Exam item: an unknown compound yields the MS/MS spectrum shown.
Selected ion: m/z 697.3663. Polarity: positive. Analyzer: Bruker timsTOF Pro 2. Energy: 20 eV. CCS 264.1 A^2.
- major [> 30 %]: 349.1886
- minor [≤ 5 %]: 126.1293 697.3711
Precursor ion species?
[2M+H]+
Monoisotopic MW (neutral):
348.1798
Which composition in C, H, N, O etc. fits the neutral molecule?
C17H24N4O4
SMILES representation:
CC1CCC(N2CC(C(=O)Nc3ccn(CC(=O)O)n3)CC2=O)CC1
